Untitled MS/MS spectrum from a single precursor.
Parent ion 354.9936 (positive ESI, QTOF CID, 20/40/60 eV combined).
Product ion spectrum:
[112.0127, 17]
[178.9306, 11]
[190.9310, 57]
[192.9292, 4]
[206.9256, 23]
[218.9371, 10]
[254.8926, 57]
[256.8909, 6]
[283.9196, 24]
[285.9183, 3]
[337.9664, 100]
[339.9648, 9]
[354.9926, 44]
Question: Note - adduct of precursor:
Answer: [M+H]+
Question: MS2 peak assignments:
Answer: 337.9664 C11H11BrF2NO2S+, 254.8926 C6H2BrF2O2S+, 190.9310 C6H2BrF2+
Question: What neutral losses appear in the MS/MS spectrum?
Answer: H3N (ammonia) to 337.9664
Question: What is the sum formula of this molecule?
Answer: C11H13BrF2N2O2S
Question: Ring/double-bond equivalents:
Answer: 5
Question: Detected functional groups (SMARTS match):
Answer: primary amine; sulfonamide; benzene ring; piperidine; aryl fluoride; aryl bromide
Question: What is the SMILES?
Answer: NC1CCN(S(=O)(=O)c2cc(Br)c(F)cc2F)CC1
